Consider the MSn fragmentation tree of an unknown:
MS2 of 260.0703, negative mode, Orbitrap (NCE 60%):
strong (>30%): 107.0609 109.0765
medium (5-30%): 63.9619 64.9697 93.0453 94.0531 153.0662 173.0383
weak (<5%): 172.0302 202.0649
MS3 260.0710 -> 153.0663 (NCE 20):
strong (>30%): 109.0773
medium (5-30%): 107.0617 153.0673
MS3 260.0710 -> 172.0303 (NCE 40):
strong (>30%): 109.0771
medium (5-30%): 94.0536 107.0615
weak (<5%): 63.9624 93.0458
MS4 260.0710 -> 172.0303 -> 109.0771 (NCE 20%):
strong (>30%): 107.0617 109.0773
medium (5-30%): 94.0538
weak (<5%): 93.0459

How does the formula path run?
C9H14N3O4S- -(C3H6NO2)-> C6H8N2O2S-
adduct	[M-H]-
formula	C9H15N3O4S
smiles	Cc1nn(C)c(C)c1S(=O)(=O)N(C)CC(=O)O
